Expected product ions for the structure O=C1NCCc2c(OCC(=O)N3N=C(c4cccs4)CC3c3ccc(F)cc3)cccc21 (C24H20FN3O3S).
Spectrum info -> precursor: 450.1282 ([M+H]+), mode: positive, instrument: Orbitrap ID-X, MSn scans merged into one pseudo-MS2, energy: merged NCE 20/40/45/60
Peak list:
# TALL [above 30% of base peak]
151.032 450.127
# MEDIUM [5-30%]
80.049 107.029 108.037 109.011 109.045 110.006 121.045 124.021 136.032 176.071 230.044 245.055 259.070 287.065
